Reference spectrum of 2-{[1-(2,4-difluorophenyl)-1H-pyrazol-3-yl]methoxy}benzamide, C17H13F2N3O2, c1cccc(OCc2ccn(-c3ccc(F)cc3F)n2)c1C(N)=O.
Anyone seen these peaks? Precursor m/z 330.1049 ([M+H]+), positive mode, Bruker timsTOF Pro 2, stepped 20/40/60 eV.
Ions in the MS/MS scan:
mz <- c(113.0199, 126.0311, 140.0309, 146.0407, 153.0388, 166.0467, 193.0576, 313.0784)
RelativeIntensity <- c(0.047, 0.043, 0.116, 0.053, 0.185, 0.134, 1.000, 0.193)
ann <- c("C6H3F2+", NA, NA, NA, NA, NA, "C10H7F2N2+", "C17H11F2N2O2+")
CCS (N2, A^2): 168.5
